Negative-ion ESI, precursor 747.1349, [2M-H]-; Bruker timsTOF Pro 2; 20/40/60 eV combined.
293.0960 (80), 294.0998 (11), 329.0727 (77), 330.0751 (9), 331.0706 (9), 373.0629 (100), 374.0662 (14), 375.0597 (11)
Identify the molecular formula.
C15H19ClN2O5S
Ring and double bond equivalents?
7
Which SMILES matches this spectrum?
C(NS(=O)(=O)c1ccc(C(=O)O)c(Cl)c1)C1(N2CCOCC2)CC1
